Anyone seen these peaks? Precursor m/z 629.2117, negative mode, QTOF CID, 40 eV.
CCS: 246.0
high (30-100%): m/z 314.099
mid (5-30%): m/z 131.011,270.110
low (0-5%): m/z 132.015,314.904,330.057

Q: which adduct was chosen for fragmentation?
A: [2M-H]-
Q: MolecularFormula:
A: C15H16F3NO3
Q: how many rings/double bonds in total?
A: 7
